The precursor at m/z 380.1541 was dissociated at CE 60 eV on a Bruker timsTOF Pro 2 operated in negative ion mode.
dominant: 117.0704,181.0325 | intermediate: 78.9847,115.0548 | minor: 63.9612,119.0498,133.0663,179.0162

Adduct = [M+HCOO]-
Neutral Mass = 335.1555
Formula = C18H25NO3S
Fragments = 181.0325 C9H9O2S-; 133.0663 C9H9O-; 117.0704 C9H9-; 115.0548 C9H7-; 78.9847 CH3O2S-
Smiles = CC1CCCC(C)C1NC(=O)C1CCS(=O)(=O)c2ccccc21
